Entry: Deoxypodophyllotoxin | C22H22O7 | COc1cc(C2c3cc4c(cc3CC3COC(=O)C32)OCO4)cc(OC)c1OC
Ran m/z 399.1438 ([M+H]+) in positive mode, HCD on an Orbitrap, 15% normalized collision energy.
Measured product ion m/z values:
157.064 [22] <C11H9O+>, 187.075 [107] <C12H11O2+>, 231.065 [1000] <C13H11O4+>
